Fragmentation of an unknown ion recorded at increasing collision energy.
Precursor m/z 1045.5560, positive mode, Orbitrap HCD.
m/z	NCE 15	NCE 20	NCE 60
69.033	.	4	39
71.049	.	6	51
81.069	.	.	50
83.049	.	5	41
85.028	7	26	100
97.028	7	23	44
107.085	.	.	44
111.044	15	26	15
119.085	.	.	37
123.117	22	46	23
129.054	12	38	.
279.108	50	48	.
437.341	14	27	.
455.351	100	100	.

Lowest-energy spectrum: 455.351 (C30H47O3+) on top. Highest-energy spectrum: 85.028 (C4H5O2+) on top.
{"adduct": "[M+H]+", "fragments": "455.351 C30H47O3+; 437.341 C30H45O2+; 279.108 C11H19O8+; 129.054 C6H9O3+; 111.044 C6H7O2+; 107.085 C8H11+; 97.028 C5H5O2+; 85.028 C4H5O2+", "formula": "C52H84O21", "class": "Prenol lipids", "np_class": "Terpenoids; Triterpenoids; Dammarane and Protostane triterpenoids", "smiles": "CC(C)=CC1CC(C)(O)C2C3CCC4C5(C)CCC(OC6OCC(O)C(OC7OC(CO)C(O)C(O)C7OC7OCC(O)C(O)C7O)C6OC6OC(C)C(O)C(O)C6O)C(C)(C)C5CCC4(C)C34COC2(C4)O1", "name": "Jujuboside B", "main_genus": "Ziziphus"}
